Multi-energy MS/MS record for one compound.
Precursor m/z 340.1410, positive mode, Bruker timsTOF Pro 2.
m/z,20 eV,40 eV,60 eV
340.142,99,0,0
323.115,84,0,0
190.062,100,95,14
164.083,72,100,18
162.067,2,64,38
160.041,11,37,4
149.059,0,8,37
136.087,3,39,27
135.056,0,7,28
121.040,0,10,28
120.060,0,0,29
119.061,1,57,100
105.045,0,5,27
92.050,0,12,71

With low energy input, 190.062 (C9H8N3O2+) is the prominent product ion; with high energy input, 119.061 (C7H7N2+) is.
1. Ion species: [M+H]+
2. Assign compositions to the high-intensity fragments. 323.115 C17H15N4O3+; 190.062 C9H8N3O2+; 164.083 C8H10N3O+; 162.067 C8H8N3O+; 160.041 C9H6NO2+; 136.087 C7H10N3+; 135.056 C7H7N2O+; 119.061 C7H7N2+
3. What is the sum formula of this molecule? C17H17N5O3
4. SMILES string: Cn1nc(-c2ccco2)cc1NC(=O)NCc1cccc(C(N)=O)c1
